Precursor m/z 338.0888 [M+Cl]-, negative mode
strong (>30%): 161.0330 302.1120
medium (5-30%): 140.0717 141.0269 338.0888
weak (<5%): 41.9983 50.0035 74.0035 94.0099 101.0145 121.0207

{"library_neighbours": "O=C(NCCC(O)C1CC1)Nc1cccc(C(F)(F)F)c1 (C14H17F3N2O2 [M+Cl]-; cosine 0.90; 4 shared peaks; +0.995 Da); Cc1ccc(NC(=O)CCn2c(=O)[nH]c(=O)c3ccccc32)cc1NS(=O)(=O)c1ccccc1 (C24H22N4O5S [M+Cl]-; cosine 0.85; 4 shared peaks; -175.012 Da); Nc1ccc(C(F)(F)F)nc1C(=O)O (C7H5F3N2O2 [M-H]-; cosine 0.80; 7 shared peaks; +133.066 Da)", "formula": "C13H16F3N3O2", "fragments": "302.1120 C13H15F3N3O2-, 161.0330 C6H4F3N2-, 141.0269 C6H3F2N2-, 140.0717 C7H10NO2-, 101.0145 C6HN2-", "neutral_losses": "ClH (hydrogen chloride) to 302.1120", "smiles": "O=C(Nc1ccc(C(F)(F)F)nc1)NC1(CO)CCCC1", "instrument": "Orbitrap ID-X, MSn scans merged into one pseudo-MS2", "collision_energy": "NCE 15/20/40/60 merged"}
